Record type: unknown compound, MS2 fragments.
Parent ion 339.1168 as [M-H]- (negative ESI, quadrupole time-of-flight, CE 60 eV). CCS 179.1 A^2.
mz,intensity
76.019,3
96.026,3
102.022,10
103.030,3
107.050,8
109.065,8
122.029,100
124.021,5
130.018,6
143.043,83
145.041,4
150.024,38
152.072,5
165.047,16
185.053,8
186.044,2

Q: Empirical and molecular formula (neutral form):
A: C16H18F2N2O4
Q: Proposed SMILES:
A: C1(CC(=O)Nc2cc(NC(C)=O)c(F)cc2F)(C(=O)O)CCCC1
